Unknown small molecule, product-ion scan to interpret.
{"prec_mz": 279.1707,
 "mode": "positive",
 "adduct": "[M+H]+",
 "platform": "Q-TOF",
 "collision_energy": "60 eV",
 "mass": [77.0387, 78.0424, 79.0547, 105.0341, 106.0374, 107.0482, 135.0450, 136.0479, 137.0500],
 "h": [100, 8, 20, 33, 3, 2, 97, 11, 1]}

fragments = 135.0450 C8H7O2+, 105.0341 C7H5O+, 77.0387 C6H5+
formula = C15H22N2O3
groups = methoxy, tertiary amine, benzene ring, piperazine
smiles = COCCN1CCN(Cc2ccc3c(c2)OCO3)CC1
